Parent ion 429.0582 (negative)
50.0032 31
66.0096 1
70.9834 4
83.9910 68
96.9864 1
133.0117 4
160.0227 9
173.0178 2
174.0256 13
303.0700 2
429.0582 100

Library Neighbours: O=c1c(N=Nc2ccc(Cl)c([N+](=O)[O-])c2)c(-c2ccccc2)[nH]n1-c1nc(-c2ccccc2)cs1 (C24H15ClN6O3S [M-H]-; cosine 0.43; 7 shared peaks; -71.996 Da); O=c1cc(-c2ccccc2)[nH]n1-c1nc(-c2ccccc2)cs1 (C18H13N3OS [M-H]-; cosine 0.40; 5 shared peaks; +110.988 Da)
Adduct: [M-H]-
Formula: C21H14N6OS2
Name: BTSA1
Smiles: O=c1c(N=Nc2nccs2)c(-c2ccccc2)[nH]n1-c1nc(-c2ccccc2)cs1
Instrument: Orbitrap ID-X, MSn scans merged into one pseudo-MS2
Collision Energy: NCE 20/40/45/60 merged
